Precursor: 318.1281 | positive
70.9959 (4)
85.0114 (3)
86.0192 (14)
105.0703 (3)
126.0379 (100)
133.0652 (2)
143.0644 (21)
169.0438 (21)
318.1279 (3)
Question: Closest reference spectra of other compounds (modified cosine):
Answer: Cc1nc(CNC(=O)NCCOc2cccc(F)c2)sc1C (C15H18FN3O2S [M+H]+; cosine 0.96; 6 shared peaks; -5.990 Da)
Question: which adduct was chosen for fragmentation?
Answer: [M+H]+
Question: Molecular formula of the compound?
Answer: C16H19N3O2S
Question: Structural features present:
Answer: urea, benzene ring, thiazole
Question: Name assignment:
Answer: 1-(3,4-dihydro-2H-1-benzopyran-3-yl)-3-[(4,5-dimethyl-1,3-thiazol-2-yl)methyl]urea
Question: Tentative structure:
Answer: n1c(CNC(=O)NC2COc3ccccc3C2)sc(C)c1C
Question: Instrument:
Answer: Bruker timsTOF Pro 2
Question: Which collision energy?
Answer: 20/40/60 eV combined
Question: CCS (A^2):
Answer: 179.7
